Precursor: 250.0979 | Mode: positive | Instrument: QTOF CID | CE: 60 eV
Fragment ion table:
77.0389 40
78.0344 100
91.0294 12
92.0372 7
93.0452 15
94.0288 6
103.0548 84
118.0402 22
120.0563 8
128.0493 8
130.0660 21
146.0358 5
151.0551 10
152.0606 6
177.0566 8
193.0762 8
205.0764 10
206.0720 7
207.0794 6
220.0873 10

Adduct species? [M+H]+. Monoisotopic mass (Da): 249.0902. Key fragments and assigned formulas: 220.0873 C14H10N3+; 120.0563 C6H6N3+; 118.0402 C6H4N3+; 103.0548 C8H7+; 77.0389 C6H5+. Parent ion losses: CH2O (formaldehyde) to 220.0873. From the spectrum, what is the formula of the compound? C15H11N3O. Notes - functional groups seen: benzene ring; pyridine; pyrimidine. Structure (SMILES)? O=c1[nH]c(C=Cc2ccccc2)nc2cnccc12.
